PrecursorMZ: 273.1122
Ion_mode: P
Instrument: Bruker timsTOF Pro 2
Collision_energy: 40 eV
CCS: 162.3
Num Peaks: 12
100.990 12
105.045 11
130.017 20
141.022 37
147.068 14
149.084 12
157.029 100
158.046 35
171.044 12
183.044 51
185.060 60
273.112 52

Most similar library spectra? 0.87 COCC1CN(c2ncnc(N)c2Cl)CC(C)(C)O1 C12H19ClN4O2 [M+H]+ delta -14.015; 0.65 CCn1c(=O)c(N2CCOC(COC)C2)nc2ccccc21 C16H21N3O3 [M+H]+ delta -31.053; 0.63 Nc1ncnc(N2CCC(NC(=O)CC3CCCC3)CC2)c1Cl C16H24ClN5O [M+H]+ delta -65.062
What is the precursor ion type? [M+H]+
What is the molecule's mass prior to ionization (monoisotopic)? 272.1040
Neutral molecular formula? C11H17ClN4O2
Label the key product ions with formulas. 185.060 C7H10ClN4+, 183.044 C7H8ClN4+, 130.017 C4H5ClN3+
Neutral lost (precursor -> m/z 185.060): C4H8O2
Ring/double-bond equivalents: 5
Identify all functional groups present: methoxy, morpholine, pyrimidine, aryl chloride
What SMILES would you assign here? n1cnc(N)c(Cl)c1N1CC(C)OC(COC)C1
